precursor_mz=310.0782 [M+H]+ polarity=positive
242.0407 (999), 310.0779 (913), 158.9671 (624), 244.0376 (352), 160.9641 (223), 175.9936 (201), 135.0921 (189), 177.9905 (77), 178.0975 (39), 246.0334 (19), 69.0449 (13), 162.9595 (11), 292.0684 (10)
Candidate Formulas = C7H7F4N9O (-0.1 ppm), C9H13F2N5O3S (+0.7 ppm), C14H16ClN3OS (+2.1 ppm), C11H14ClF6N (-3.1 ppm), C9H16N3O7P (-5.4 ppm); 62 CHNOPSFCl formulas within 10 ppm
Formula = C14H16ClN3OS
Fragments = 242.0407 C11H13ClNOS+; 178.0975 C9H12N3O+; 175.9936 C6H7ClNOS+; 158.9671 C6H4ClOS+; 135.0921 C8H11N2+
Groups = amide; thiophene; pyrazole; aryl chloride
Smiles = Cc1csc(C(=O)NC2CC(Cn3cccn3)C2)c1Cl
Instrument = Bruker timsTOF Pro 2
Collision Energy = 20 eV
Ccs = 168.2
